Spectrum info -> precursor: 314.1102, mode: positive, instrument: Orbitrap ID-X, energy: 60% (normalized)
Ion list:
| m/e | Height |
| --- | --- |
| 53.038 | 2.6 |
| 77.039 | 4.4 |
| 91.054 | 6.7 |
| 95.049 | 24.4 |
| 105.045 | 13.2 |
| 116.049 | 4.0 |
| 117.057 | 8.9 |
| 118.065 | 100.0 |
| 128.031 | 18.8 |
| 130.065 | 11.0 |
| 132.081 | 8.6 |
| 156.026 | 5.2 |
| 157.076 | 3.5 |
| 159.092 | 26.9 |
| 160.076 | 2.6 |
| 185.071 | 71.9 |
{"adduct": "[M+H]+", "formula": "C17H13F2N3O", "rdbe": "12", "smiles": "Cc1c(C(=O)Nc2cc(F)cc(F)c2)cnn1-c1ccccc1"}
